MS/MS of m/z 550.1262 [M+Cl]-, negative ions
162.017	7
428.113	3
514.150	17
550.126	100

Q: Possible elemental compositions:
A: C14H30Cl2F3N9O2S (-0.8 ppm), C15H32Cl2FN5O9 (+1.3 ppm), C23H30ClNO10 (+1.9 ppm), C23H23F2N7O3S (+3.3 ppm), C27H25ClF3N3O2 (-3.8 ppm); 207 CHNOPSFCl formulas within 5 ppm
Q: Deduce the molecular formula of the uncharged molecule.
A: C27H25ClF3N3O2
Q: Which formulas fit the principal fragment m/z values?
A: 514.150 C27H24ClF3N3O2-; 162.017 C6H3F3NO-
Q: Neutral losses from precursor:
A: ClH (hydrogen chloride) to 514.150
Q: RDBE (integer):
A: 15
Q: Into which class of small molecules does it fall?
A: Phenylpropanoids and polyketides > Stilbenes
Q: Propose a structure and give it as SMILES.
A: c1cc(Cl)ccc1CC(c1cccc(C#N)c1)C(C)NC(=O)C(C)(C)Oc1ccc(C(F)(F)F)cn1
Q: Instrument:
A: Orbitrap ID-X
Q: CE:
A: NCE 15%
